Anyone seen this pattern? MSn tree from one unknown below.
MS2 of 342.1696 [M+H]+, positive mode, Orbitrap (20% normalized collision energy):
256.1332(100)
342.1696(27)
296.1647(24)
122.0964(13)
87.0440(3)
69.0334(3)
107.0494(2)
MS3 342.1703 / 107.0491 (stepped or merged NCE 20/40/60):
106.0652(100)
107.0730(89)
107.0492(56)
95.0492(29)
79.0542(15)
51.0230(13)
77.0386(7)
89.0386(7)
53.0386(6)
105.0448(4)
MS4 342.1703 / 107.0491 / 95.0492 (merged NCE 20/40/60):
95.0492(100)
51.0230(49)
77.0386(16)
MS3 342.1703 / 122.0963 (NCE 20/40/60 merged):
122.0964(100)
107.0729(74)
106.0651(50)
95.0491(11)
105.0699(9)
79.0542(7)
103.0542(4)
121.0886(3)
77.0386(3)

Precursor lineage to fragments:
C20H24NO4+, minus C13H17NO3 gives C7H7O+, minus C gives C6H7O+
C20H24NO4+, minus C12H12O4 gives C8H12N+
{"formula": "C20H23NO4", "class": "Phenoxyacetic acid derivatives", "smiles": "Cc1cc(C)cc(NC(=O)Cc2ccc(OC(C)(C)C(=O)O)cc2)c1", "name": "Efaproxiral"}
